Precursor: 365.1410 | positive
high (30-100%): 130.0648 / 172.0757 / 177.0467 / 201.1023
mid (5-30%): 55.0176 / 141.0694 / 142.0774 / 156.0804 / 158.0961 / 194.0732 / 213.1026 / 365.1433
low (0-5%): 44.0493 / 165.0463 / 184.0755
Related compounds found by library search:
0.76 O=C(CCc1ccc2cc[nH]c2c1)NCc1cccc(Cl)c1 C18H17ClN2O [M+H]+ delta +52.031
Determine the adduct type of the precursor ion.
[M+H-H2O]+
Computed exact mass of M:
382.1448
Possible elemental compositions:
C22H23ClN2O2 (-1.4 ppm), C15H28ClF4O2P (-2.3 ppm), C16H28Cl2F4O (-2.7 ppm), C13H16F2N10O2 (+4.5 ppm), C17H25F3O4S (+4.5 ppm); 58 CHNOPSFCl formulas within 5 ppm
Best-fit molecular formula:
C22H23ClN2O2
Elemental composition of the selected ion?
C22H22ClN2O+
Which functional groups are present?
amide; alcohol; benzene ring; indole; piperidine; aryl chloride
Assigned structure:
O=C(CCc1c[nH]c2ccccc12)N1CCC(O)(c2ccc(Cl)cc2)CC1
Instrument:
Orbitrap ID-X
Energy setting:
merged NCE 20/30/60
